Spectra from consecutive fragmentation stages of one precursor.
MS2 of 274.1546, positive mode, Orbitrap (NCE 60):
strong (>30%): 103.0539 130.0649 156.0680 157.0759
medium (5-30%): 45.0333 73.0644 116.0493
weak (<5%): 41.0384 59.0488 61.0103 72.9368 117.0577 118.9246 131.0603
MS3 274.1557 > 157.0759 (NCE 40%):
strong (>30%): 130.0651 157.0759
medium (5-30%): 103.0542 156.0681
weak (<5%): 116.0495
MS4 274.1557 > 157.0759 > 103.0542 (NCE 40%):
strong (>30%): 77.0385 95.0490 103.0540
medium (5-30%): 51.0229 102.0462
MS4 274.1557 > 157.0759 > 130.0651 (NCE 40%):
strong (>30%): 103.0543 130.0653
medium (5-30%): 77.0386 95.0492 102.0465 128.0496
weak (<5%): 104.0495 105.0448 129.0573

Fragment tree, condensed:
C15H20N3O2+ -(C5H11NO2)-> C10H9N2+ -(C2H2N2)-> C8H7+
C15H20N3O2+ -(C5H11NO2)-> C10H9N2+ -(CHN)-> C9H8N+
Adduct	[M+H]+
Formula	C15H19N3O2
Smiles	COCC(C)C(=O)NCc1ccccc1-n1ccnc1
